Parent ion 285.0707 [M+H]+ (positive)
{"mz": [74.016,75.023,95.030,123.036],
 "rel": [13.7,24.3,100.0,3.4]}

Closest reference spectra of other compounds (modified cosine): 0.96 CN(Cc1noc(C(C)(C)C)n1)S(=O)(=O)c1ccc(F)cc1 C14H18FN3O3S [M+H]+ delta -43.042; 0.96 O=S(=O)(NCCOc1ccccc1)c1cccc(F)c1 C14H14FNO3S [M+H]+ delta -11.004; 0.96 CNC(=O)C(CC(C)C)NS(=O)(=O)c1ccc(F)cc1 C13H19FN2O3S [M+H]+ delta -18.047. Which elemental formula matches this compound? C12H13FN2O3S. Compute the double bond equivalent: 7. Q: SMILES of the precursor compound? Cc1cc(CN(C)S(=O)(=O)c2ccc(F)cc2)on1. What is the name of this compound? 4-fluoro-N-methyl-N-[(3-methyl-1,2-oxazol-5-yl)methyl]benzene-1-sulfonamide. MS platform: Bruker timsTOF Pro 2. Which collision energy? 60 eV. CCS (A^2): 162.1.
